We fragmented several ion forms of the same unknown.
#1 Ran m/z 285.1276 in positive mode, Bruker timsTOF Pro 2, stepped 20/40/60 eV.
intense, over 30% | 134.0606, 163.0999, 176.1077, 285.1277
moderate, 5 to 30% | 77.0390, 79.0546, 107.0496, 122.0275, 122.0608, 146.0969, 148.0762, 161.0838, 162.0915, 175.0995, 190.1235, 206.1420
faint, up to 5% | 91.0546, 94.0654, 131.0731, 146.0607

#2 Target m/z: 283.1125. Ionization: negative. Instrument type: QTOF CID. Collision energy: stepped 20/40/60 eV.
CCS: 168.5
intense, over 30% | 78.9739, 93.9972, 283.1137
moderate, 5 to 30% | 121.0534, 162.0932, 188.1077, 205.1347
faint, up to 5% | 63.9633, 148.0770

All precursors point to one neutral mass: 284.1203 from 285.1276 as [M+H]+; 284.1198 from 283.1125 as [M-H]-.
Q: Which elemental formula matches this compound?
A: C13H20N2O3S
Q: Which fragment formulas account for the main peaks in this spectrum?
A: from the [M-H]- precursor, 205.1347 C12H17N2O-; 162.0932 C10H12NO-; 121.0534 C7H7NO-; 93.9972 CH4NO2S-; 78.9739 HNO2S-
Q: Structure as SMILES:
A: N(CCN1CC(C)Oc2cc(C)ccc21)S(C)(=O)=O
